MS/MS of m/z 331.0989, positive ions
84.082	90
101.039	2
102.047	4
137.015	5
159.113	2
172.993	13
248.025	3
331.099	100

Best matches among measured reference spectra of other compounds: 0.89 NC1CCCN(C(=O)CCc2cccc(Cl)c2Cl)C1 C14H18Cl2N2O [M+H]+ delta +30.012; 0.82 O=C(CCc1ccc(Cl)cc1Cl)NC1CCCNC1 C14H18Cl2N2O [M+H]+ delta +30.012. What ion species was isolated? [M+H]+. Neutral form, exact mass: 330.0902. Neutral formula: C15H20Cl2N2O2. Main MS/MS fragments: 172.993 C8H7Cl2+; 137.015 C8H6Cl+; 84.082 C5H10N+. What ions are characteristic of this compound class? 84.082 = tetrahydropyridinium (piperidine type). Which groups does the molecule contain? amide; secondary amine; benzene ring; piperidine; aryl chloride. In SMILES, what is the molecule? Clc1ccc(C(C)NC(=O)COC2CCNCC2)c(Cl)c1. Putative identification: N-[1-(2,4-dichlorophenyl)ethyl]-2-(piperidin-4-yloxy)acetamide. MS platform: Bruker timsTOF Pro 2. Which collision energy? 20/40/60 eV combined.
